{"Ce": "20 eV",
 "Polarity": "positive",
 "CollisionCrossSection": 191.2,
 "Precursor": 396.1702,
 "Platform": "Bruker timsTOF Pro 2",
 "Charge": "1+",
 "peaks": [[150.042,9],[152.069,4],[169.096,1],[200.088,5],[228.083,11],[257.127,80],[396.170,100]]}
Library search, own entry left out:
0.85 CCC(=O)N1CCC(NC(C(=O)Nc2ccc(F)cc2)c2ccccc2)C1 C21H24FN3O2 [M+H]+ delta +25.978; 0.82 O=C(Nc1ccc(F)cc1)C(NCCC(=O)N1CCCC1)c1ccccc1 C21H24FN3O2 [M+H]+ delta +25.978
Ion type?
[M+H]+
What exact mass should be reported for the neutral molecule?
395.1621
Which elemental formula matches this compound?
C20H21F4N3O
What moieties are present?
amide, secondary amine, tertiary amine, benzene ring, pyrrolidine, trifluoromethyl, aryl fluoride
Putative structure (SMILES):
O=C(Nc1ccc(F)cc1)C(NC1CCN(CC(F)(F)F)C1)c1ccccc1
